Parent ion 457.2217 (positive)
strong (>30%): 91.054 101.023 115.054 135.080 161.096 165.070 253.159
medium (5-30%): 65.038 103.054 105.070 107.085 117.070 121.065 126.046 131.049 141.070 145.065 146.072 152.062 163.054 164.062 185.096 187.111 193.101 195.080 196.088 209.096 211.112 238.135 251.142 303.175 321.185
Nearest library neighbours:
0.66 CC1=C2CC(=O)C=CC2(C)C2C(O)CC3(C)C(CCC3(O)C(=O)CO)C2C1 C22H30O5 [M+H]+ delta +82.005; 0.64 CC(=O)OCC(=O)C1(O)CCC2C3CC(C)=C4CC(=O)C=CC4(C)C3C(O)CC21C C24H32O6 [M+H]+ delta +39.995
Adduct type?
[M+H-H2O]+
What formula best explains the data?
C26H34O8
Peak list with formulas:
253.159 C18H21O+, 165.070 C13H9+, 161.096 C11H13O+, 135.080 C9H11O+, 115.054 C9H7+, 105.070 C8H9+, 101.023 C4H5O3+, 91.054 C7H7+
Does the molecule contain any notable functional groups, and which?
carboxylic acid; ester; ketone; alcohol; steroid-type tetracycle
Which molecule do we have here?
Methylprednisolone hemisuccinate
2D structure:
CC1CC2C(C(O)CC3(C)C2CCC3(O)C(=O)COC(=O)CCC(=O)O)C2(C)C=CC(=O)C=C12
MS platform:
Orbitrap ID-X, MSn scans merged into one pseudo-MS2
CE:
NCE 20/30/40/60 merged
